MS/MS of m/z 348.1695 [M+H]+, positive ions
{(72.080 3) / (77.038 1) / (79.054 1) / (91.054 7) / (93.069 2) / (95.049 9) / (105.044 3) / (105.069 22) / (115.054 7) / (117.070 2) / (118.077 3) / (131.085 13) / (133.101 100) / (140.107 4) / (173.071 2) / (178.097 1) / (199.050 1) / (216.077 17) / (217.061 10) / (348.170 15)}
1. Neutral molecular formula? C21H21N3O2
2. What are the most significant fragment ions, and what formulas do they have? 216.077 C11H10N3O2+, 133.101 C10H13+, 131.085 C10H11+, 115.054 C9H7+, 105.069 C8H9+
3. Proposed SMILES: Cc1cc(C)cc(C(C)NC(=O)c2ccc(=O)n(-c3ccccc3)n2)c1
4. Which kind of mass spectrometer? Orbitrap ID-X
5. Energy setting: merged NCE 20/30/60
